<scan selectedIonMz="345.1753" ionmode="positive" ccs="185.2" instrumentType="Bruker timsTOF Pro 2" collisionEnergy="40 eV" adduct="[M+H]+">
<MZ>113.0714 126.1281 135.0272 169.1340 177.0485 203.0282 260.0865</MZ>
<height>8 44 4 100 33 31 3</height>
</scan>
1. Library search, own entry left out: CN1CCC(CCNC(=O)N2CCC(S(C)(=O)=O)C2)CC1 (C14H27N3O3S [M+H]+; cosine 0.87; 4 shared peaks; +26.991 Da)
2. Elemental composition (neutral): C18H24N4OS
3. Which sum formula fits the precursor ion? C18H25N4OS+
4. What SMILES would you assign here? CC(CN1CCCCC1)NC(=O)Nc1nc(-c2ccccc2)cs1
